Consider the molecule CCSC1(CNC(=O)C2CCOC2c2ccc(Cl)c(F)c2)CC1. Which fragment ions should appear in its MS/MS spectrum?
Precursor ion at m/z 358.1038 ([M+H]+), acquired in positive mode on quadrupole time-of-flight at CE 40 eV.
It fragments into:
Intense, above 30% of base peak | 87.027,115.058,130.033
Moderate, 5-30% | 69.035,75.027,79.055,81.071,96.045,102.038,114.038,143.007,148.069,183.038
Faint, below 5% | 132.085,147.061,158.064
